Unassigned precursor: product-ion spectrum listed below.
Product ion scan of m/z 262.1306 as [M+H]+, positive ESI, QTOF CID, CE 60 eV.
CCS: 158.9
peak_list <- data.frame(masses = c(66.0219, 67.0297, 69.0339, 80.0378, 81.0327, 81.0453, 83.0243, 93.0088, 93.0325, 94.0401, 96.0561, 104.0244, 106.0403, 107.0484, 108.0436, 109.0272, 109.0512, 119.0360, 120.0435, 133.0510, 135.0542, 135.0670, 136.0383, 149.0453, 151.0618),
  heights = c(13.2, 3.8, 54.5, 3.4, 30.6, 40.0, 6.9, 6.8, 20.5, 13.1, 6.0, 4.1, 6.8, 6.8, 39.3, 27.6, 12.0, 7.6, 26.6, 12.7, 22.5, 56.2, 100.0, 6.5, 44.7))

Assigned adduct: [M+H]+. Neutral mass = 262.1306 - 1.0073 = 261.1233 Da.
At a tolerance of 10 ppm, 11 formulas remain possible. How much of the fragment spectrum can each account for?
C12H15N5O2 +2.9 ppm, 100%
C10H20N3O3P -3.5 ppm, 70%
C7H16ClN9 +6.1 ppm, 75%
Highest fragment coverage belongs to C12H15N5O2, which deviates by +2.9 ppm and has RDBE 8.
Fragment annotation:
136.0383 C7H6NO2+, loss of C5H10N4
135.0670 C6H7N4+, loss of C6H9NO2
135.0542 C7H7N2O+, loss of C5H9N3O
120.0435 C7H6NO+, loss of C5H10N4O
108.0436 C6H6NO+, loss of C6H10N4O
81.0453 C4H5N2+, loss of C8H11N3O2
69.0339 C4H5O+, loss of C8H11N5O
Assign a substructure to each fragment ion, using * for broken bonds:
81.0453 *c1cnc(*)cn1
69.0339 *C1CCOC1
Final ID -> O1CCC(Cc2nc(-c3cnc(NC)cn3)no2)C1 | C12H15N5O2
